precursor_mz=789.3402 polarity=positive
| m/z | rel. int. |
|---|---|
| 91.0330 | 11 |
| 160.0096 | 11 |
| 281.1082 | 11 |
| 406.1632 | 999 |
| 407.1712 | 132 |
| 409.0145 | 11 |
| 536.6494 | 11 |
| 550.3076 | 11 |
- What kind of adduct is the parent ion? [2M+Na]+
- Determine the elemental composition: C20H22FN5O2
- Precursor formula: C40H44F2N10NaO4+
- Which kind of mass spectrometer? Bruker timsTOF Pro 2
- Collision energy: 40 eV
- CCS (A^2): 286.5
